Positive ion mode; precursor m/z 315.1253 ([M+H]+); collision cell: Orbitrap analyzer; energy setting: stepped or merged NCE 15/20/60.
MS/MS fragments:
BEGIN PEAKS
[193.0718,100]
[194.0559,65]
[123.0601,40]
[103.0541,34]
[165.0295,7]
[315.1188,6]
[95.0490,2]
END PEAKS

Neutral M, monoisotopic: 314.1179. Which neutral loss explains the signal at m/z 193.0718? C8H7F. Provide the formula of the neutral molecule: C16H15FN4O2. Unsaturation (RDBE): 11. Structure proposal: COc1ccc2nc(C(=O)NC(C)c3ccc(F)cc3)cn2n1.
